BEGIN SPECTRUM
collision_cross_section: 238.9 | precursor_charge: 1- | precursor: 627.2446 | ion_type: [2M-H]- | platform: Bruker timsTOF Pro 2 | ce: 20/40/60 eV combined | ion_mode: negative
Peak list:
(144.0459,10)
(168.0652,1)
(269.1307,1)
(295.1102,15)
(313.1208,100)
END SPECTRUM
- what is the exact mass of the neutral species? 314.1267
- Which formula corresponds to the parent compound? C17H18N2O4
- Identify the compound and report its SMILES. O=C(O)C1CCCC(NC(=O)c2cc3ccccc3c(=O)[nH]2)C1
